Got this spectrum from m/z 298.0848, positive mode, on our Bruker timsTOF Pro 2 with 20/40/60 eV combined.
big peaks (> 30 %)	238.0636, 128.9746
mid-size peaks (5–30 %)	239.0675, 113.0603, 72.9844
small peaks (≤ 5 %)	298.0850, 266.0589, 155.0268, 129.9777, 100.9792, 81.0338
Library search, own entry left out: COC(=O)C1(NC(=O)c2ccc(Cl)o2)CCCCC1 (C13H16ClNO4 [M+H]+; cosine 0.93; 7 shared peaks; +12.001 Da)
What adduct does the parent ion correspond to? [M+H]+
Which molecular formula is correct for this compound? C14H16ClNO4
What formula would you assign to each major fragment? 238.0636 C12H13ClNO2+, 128.9746 C5H2ClO2+, 72.9844 C3H2Cl+
Report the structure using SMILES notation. C1CC(C(=O)OC)(N(C(=O)c2ccc(Cl)o2)C2CC2)C1
